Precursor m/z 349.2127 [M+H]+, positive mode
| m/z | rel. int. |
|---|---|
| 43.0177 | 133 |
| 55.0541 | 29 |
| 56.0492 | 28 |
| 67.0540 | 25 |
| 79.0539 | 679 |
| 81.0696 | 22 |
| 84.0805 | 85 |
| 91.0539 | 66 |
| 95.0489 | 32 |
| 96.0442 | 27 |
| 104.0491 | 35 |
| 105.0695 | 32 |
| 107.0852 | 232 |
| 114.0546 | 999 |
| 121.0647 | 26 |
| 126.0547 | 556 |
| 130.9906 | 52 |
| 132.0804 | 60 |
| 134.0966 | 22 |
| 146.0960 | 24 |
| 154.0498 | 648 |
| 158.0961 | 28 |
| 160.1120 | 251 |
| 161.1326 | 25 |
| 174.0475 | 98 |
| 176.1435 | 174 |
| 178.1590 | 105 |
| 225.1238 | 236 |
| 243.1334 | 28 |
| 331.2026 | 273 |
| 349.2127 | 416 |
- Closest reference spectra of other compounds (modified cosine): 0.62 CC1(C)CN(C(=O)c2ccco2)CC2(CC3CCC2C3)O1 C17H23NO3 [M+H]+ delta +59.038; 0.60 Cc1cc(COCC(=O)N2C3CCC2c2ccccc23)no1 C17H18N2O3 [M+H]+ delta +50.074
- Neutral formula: C19H28N2O4
- Fragment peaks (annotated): 154.0498 C7H8NO3+; 114.0546 C5H8NO2+; 79.0539 C6H7+
- Enter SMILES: c1c(COCC(=O)N2CC(C)(C)OC3(CC4CCC3C4)C2)noc1C
- Instrument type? Orbitrap ID-X
- Which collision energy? stepped or merged NCE 20/30/60
